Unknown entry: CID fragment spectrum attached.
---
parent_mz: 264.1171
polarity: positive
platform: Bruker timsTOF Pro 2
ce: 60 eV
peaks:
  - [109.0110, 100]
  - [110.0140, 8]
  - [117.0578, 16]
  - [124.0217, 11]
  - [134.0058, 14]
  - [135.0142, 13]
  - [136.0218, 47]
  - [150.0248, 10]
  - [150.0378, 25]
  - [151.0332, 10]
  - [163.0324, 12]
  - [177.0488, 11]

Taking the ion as [M+H]+, the neutral mass is 264.1171 - 1.0073 = 263.1098 Da.
At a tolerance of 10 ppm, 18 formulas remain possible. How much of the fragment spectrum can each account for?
C7H16F3N3O4 +2.0 ppm, 49%
C13H17N3OS +2.2 ppm, 97%
C11H22NO2PS -4.0 ppm, 48%
C13H17N3OS was retained as the molecular formula: +2.2 ppm, RDBE 7, best fragment agreement.
Subformula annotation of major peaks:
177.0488 C9H9N2S+, loss of C4H9NO
163.0324 C8H7N2S+, loss of C5H11NO
151.0332 C7H7N2S+, loss of C6H11NO
150.0248 C7H6N2S+, loss of C6H12NO
136.0218 C7H6NS+, loss of C6H12N2O
135.0142 C7H5NS+, loss of C6H13N2O
134.0058 C7H4NS+, loss of C6H14N2O
These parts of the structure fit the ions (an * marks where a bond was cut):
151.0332 *N(*)c1nc2ccccc2s1
150.0248 *N(*)c1nc2ccccc2s1
136.0218 *c1nc2ccccc2s1
135.0142 *c1nc2ccccc2s1
What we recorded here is 2-[4-(1,3-benzothiazol-2-yl)piperazin-1-yl]ethan-1-ol, with formula C13H17N3OS and SMILES c1ccc2nc(N3CCN(CCO)CC3)sc2c1.
